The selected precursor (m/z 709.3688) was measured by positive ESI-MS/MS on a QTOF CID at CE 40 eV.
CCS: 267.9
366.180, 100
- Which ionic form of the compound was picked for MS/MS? [2M+Na]+
- Which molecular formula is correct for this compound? C19H25N3O3
- how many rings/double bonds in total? 9
